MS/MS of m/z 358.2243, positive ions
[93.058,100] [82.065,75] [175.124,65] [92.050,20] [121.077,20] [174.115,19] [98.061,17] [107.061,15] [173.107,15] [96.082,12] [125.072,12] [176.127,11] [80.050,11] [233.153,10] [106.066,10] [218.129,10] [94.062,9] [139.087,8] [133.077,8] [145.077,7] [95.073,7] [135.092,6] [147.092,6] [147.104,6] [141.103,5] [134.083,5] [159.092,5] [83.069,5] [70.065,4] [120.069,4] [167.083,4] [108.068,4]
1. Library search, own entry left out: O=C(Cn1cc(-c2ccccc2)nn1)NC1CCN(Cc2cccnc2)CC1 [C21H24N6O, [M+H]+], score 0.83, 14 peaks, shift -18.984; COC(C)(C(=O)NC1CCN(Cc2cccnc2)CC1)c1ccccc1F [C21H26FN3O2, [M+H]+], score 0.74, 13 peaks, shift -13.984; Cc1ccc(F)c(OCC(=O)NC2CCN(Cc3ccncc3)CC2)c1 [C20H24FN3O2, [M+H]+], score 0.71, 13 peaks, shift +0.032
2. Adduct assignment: [M+H]+
3. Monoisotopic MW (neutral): 357.2165
4. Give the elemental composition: C19H27N5O2
5. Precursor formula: C19H28N5O2+
6. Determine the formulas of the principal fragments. 175.124 C11H15N2+, 93.058 C6H7N+, 82.065 C5H8N+
7. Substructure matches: amide, tertiary amine, pyridine, piperidine, pyrazole
8. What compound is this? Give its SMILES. Cc1nn(C)c(C)c1OCC(=O)NC1CCN(Cc2ccncc2)CC1
9. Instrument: Bruker timsTOF Pro 2
10. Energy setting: 40 eV
11. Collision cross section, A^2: 194.8
